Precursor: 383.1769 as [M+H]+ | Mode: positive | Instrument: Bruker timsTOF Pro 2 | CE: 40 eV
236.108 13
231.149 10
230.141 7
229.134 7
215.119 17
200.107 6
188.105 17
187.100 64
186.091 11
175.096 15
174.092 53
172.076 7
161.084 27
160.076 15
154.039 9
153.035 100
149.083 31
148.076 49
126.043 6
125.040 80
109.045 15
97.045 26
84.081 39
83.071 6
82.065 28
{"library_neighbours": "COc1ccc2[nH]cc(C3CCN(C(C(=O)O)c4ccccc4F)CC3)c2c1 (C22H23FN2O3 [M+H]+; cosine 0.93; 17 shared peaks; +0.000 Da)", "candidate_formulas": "C24H27ClO2 (-0.9 ppm), C22H23FN2O3 (+0.9 ppm), C16H29Cl2FN4O (-1.6 ppm), C14H24F2N4O6 (+8.5 ppm); 90 CHNOPSFCl formulas within 10 ppm", "formula": "C22H23FN2O3", "smiles": "COc1ccc2[nH]cc(C3CCN(C(C(=O)O)c4ccc(F)cc4)CC3)c2c1"}
